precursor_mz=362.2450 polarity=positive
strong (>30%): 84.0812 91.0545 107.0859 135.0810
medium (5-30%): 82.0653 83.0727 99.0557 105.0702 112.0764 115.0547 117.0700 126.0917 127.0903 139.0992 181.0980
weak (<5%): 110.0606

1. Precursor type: [M+H]+
2. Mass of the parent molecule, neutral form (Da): 361.2365
3. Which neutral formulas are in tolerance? C18H36NO4P (-1.3 ppm), C20H31N3O3 (+3.3 ppm), C15H32ClN7O (+5.6 ppm), C13H28FN9O2 (+7.5 ppm); 20 CHNOPSFCl formulas within 10 ppm
4. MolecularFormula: C20H31N3O3
5. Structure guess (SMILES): Cc1cccc(OC(C)C(=O)NC2CCN(C(=O)NC(C)(C)C)CC2)c1
6. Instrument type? Bruker timsTOF Pro 2
7. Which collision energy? 60 eV
